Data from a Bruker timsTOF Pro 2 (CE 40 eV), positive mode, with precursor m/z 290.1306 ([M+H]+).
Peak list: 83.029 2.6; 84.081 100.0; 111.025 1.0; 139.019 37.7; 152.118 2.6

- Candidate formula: C15H16FN3O2
- SMILES: O=C(c1c(O)cccc1F)N1CCCC(n2cccn2)C1
